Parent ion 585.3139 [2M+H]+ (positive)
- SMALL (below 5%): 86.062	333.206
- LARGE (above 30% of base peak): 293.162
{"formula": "C14H20N4O3", "fragments": "293.162 C14H21N4O3+", "rdbe": "7", "groups": "amide, tertiary amine, morpholine, pyrrolidine, pyrazole", "smiles": "CN1CCOC2CN(C(=O)c3cc4n(n3)CCCO4)CC21", "instrument": "Bruker timsTOF Pro 2", "collision_energy": "40 eV", "ccs": "247.7"}
